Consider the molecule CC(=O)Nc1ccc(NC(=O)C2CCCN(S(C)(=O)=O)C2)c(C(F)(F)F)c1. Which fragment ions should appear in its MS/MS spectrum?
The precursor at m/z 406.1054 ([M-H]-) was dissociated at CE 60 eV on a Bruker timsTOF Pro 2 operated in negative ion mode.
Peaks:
197.053 999 C9H7F2N2O-
120.013 634 C3H6NO2S-
328.127 576 C15H17F3N3O2-
217.059 534 C9H8F3N2O-
253.086 500
201.029 498 C8H4F3N2O-
268.109 382
182.030 380
177.047 374 C9H6FN2O-
135.037 323
226.099 298
157.041 223 C9H5N2O-
78.986 218 CH3O2S-
225.062 212 C11H8F3N2-
239.082 195 C14H11N2O2-
187.048 191 C8H6F3N2-
271.070 184 C12H10F3N2O2-
240.086 172
252.078 157
213.067 139
Collision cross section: 189.6
